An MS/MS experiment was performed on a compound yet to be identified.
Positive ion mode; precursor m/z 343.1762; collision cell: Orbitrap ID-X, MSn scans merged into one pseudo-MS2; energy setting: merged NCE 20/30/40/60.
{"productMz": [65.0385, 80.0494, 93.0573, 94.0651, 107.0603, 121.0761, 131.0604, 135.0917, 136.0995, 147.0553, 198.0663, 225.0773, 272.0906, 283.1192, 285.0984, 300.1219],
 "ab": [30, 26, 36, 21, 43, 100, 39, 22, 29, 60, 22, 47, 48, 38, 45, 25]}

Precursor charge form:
[M+H]+
Chemical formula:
C18H22N4O3
Tentative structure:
CCN(c1ccc(NC(=O)c2cnc(C(=O)OC)cn2)cc1)C(C)C
